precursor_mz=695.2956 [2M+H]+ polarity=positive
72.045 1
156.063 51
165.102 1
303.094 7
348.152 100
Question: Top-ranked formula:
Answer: C18H19F2N3O2
Question: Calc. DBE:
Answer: 10
Question: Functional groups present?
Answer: amide; aniline nitrogen; benzene ring; aryl fluoride
Question: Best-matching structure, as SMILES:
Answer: CN(C)C(=O)c1ccc(NC(=O)CN(C)c2c(F)cccc2F)cc1
Question: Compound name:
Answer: 4-{2-[(2,6-difluorophenyl)(methyl)amino]acetamido}-N,N-dimethylbenzamide
Question: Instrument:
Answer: Bruker timsTOF Pro 2
Question: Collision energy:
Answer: stepped 20/40/60 eV
Question: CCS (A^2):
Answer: 260.9
